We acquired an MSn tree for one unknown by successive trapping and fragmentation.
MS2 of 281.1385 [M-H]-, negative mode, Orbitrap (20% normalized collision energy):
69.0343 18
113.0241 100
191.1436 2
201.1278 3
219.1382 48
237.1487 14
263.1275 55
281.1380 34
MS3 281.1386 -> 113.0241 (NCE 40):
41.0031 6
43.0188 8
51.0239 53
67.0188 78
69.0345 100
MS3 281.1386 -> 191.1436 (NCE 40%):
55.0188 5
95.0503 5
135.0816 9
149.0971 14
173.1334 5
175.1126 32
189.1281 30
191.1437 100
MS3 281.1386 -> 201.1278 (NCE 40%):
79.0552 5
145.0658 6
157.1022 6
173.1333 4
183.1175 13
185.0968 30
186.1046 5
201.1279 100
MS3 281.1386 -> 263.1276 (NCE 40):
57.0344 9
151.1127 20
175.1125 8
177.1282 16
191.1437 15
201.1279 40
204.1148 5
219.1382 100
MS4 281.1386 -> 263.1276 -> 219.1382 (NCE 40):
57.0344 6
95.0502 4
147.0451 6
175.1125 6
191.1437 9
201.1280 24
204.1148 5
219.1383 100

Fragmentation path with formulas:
C15H21O5- -(C10H16O2)-> C5H5O3-
C15H21O5- -(C2H2O4)-> C13H19O-
C15H21O5- -(CH4O4)-> C14H17O-
C15H21O5- -(H2O)-> C15H19O4- -(CO2)-> C14H19O2-
Question: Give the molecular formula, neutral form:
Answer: C15H22O5
Question: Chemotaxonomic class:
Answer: Terpene lactones
Question: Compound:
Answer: Lactarolide a
Question: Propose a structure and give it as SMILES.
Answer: CC1(C)CC2C(O)C3=C(CC(C)(O)C2C1)C(=O)OC3O
Question: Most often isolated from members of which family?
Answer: Russulaceae
